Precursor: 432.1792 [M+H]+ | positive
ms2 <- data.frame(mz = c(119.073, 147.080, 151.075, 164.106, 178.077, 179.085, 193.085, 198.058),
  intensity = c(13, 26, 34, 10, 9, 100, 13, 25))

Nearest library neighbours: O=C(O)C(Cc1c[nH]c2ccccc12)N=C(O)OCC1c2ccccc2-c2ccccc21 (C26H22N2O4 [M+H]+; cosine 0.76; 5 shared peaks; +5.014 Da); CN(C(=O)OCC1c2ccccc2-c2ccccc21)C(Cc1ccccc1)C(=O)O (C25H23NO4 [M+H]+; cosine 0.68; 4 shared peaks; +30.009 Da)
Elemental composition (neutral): C26H25NO5
Major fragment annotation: 193.085 C11H13O3+, 179.085 C14H11+, 151.075 C9H11O2+, 147.080 C10H11O+, 119.073 C8H9N+
Which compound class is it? Organic acids and derivatives > Carboxylic acids and derivatives
Enter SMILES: c1ccc2c(c1)C(COC(=O)NC(Cc1c(C)cc(O)cc1C)C(=O)O)c1ccccc1-2
Which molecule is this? Fmoc-D-2,6-Dimethyltyrosine
Which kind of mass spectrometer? Orbitrap ID-X
Energy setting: NCE 45
